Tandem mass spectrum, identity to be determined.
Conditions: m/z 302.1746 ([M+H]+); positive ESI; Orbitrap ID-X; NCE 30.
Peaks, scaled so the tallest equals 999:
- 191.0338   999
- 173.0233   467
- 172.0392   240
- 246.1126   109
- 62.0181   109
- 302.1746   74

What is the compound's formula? C18H23NO3. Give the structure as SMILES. CCCCN(CCCC)C(=O)c1cc2ccccc2c(=O)o1.
